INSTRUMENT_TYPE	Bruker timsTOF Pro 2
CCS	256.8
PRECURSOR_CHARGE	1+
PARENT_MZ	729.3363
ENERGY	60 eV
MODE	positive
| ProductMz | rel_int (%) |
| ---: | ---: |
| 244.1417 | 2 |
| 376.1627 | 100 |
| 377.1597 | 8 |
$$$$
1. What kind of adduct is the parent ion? [2M+Na]+
2. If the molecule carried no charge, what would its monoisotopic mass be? 353.1739
3. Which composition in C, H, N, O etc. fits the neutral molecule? C20H23N3O3
4. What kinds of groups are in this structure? amide; alcohol; benzene ring; pyridine; piperidine
5. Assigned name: N-[4-(2-hydroxyethyl)phenyl]-1-(pyridine-2-carbonyl)piperidine-4-carboxamide
6. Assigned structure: C1CN(C(=O)c2ccccn2)CCC1C(=O)Nc1ccc(CCO)cc1
